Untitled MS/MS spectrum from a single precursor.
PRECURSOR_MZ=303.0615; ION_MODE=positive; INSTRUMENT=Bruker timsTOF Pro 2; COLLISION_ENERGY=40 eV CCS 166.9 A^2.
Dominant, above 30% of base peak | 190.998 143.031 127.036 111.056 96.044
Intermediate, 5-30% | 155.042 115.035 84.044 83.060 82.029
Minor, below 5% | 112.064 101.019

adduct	[M+H]+
formula	C12H12F2N2O3S
smiles	Cc1cc(CNS(=O)(=O)c2cc(F)c(C)cc2F)on1
name	2,5-difluoro-4-methyl-N-[(3-methyl-1,2-oxazol-5-yl)methyl]benzene-1-sulfonamide
